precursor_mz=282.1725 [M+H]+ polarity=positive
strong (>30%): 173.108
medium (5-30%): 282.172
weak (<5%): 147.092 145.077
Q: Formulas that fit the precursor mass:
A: C10H21F2N5O2 (-3.9 ppm), C16H19N5 (+4.2 ppm), C13H25F2NOS (+9.7 ppm); 14 CHNOPSFCl formulas within 10 ppm
Q: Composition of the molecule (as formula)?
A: C16H19N5
Q: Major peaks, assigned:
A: 173.108 C11H13N2+; 147.092 C9H11N2+
Q: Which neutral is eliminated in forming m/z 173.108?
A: C5H7N3
Q: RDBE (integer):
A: 10
Q: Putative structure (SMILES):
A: CCn1c(C(C)Nc2ncc(C)cn2)nc2ccccc21
Q: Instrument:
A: Bruker timsTOF Pro 2
Q: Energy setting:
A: 20 eV
